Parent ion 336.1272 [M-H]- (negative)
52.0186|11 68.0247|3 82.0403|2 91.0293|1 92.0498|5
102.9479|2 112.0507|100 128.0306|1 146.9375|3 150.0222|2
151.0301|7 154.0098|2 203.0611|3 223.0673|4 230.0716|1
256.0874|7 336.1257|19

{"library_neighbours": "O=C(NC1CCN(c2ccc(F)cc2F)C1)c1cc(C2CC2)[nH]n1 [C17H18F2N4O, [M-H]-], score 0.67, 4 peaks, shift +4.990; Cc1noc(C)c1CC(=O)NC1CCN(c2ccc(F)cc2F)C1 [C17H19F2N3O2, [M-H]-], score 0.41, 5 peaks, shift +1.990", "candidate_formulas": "C15H17F2N5O2 (-1.6 ppm), C18H16FN5O (+1.7 ppm), C14H21F2NO6 (+2.3 ppm), C12H23F4NO3S (+3.0 ppm); 25 CHNOPSFCl formulas within 5 ppm", "formula": "C15H17F2N5O2", "fragments": "112.0507 C4H6N3O-; 92.0498 C6H6N-; 52.0186 C3H2N-", "groups": "methoxy, urea, benzene ring, pyrrolidine, aryl fluoride", "smiles": "N(C(=O)N1CCC(n2cc(COC)nn2)C1)c1c(F)cccc1F", "instrument": "Orbitrap ID-X", "collision_energy": "stepped or merged NCE 20/30/60"}
